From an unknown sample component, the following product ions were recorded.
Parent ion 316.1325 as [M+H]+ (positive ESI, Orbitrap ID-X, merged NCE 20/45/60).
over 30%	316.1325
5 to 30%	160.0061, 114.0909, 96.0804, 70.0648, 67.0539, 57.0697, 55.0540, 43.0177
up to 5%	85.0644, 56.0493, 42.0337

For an [M+H]+ ion, the uncharged species has mass 316.1325 - 1.0073 = 315.1252 Da.
formula_candidates=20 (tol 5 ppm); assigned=C13H21N3O4S; error=-0.2 ppm; rdbe=5
Consistent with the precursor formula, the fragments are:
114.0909 C6H12NO+, loss of C7H10N2O3S
96.0804 C6H10N+, loss of C7H12N2O4S
70.0648 C4H8N+, loss of C9H14N2O4S
67.0539 C5H7+, loss of C8H15N3O4S
55.0540 C4H7+, loss of C9H15N3O4S
With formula C13H21N3O4S, the structure that explains the spectrum is Cc1noc(C)c1S(=O)(=O)NC1CN(C2CCOCC2)C1.
